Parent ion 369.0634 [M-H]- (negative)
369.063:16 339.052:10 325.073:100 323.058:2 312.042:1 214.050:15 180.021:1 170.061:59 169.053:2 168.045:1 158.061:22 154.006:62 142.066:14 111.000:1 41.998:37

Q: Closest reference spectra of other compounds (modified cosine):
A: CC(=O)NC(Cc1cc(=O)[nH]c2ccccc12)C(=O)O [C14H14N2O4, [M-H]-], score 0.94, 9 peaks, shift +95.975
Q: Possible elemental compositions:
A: C15H19ClF3O3P (-1.5 ppm), C23H9F3N2 (-3.0 ppm), C19H15ClN2O4 (-3.7 ppm), C12H14F4N4O3S (-4.3 ppm), C10H8F6N8O (-5.0 ppm); 85 CHNOPSFCl formulas within 5 ppm
Q: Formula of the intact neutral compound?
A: C19H15ClN2O4
Q: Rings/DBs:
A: 13
Q: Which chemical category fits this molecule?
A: Benzene and substituted derivatives / Benzoic acids and derivatives
Q: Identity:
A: rebamipide
Q: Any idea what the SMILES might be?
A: O=C(NC(Cc1cc(=O)[nH]c2ccccc12)C(=O)O)c1ccc(Cl)cc1
Q: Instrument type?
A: Orbitrap ID-X
Q: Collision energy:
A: NCE 15/20/60 merged
